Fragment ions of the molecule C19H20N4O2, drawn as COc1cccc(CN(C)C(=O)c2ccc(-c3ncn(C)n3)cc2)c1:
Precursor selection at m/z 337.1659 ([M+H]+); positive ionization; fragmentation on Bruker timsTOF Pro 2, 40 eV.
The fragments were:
77.0391  6, 91.0550  20, 106.0422  3, 121.0657  100, 158.0724  8, 186.0672  14, 199.0990  6
Ion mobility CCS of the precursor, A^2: 187.2
